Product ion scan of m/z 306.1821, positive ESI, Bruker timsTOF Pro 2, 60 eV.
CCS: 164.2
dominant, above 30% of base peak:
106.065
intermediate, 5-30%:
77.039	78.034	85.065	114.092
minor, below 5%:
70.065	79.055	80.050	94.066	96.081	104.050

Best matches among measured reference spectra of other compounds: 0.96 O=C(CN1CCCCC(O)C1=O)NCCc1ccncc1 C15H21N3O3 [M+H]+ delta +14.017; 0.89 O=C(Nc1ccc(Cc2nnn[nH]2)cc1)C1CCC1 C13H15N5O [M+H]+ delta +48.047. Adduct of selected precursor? [M+H]+. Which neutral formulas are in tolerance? C16H23N3O3 (+2.9 ppm), C16H23F4N (-6.0 ppm), C13H24F5NO (-9.8 ppm); 16 CHNOPSFCl formulas within 10 ppm. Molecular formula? C16H23N3O3. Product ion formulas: 114.092 C6H12NO+, 106.065 C7H8N+, 85.065 C5H9O+, 78.034 C5H4N+, 77.039 C6H5+. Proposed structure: CN(CCc1ccncc1)C(=O)CN1CCCCC(O)C1=O. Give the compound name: 2-(3-hydroxy-2-oxoazepan-1-yl)-N-methyl-N-[2-(pyridin-4-yl)ethyl]acetamide.
